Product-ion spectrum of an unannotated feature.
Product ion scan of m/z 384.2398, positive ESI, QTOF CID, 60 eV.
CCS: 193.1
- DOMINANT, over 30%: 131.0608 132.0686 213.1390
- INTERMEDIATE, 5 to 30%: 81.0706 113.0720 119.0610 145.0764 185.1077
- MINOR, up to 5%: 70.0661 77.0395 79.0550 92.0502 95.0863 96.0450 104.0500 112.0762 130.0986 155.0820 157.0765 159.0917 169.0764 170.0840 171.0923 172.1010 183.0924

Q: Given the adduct [M+H]+, what is the neutral mass? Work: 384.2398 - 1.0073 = 383.2325 Da.
The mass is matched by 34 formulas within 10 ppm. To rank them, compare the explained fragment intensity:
C21H29N5O2 +1.0 ppm, 94%
C26H29N3 -9.5 ppm, 90%
C19H28F3N5 +7.4 ppm, 89%
With C21H29N5O2, the peak at m/z 155.0820 becomes C7H11N2O2+; with C26H29N3 it stays unassigned.
Note: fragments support C21H29N5O2 best. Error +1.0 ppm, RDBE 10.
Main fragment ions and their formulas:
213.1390 C14H17N2+, loss of C7H13N3O2
185.1077 C12H13N2+, loss of C9H17N3O2
155.0820 C7H11N2O2+, loss of C14H19N3
145.0764 C9H9N2+, loss of C12H21N3O2
132.0686 C8H8N2+, loss of C13H22N3O2
131.0608 C8H7N2+, loss of C13H23N3O2
119.0610 C7H7N2+, loss of C14H23N3O2
113.0720 C5H9N2O+, loss of C16H21N3O
81.0706 C6H9+, loss of C15H21N5O2
Each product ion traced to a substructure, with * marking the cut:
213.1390 *C(c1nc2ccccc2[nH]1)C1CCCCC1
155.0820 *C(=O)NCC1CN(C(C)=O)C1
132.0686 *C(*)c1nc2ccccc2[nH]1
131.0608 *C(*)c1nc2ccccc2[nH]1
Name: 3-[(1-acetylazetidin-3-yl)methyl]-1-[(1H-1,3-benzodiazol-2-yl)(cyclohexyl)methyl]urea; Formula: C21H29N5O2; SMILES: CC(=O)N1CC(CNC(=O)NC(c2nc3ccccc3[nH]2)C2CCCCC2)C1
